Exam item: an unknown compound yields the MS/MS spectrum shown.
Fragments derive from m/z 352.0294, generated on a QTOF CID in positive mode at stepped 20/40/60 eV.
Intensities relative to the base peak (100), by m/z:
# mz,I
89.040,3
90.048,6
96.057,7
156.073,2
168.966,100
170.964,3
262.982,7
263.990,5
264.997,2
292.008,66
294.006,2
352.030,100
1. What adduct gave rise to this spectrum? [M+H]+
2. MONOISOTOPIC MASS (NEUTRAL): 351.0219
3. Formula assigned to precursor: C14H15BrN3O3+
4. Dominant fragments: 292.008 C12H11BrN3O+; 262.982 C11H8BrN2O+; 168.966 C7H6Br+
5. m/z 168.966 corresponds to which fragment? C7H6Br+
6. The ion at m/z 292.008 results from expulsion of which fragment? C2H4O2
7. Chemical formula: C14H14BrN3O3
8. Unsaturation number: 9
9. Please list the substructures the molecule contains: ester; amide; methoxy; benzene ring; pyrazole; aryl bromide
10. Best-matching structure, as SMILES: COC(=O)Cn1cc(NC(=O)Cc2ccc(Br)cc2)cn1
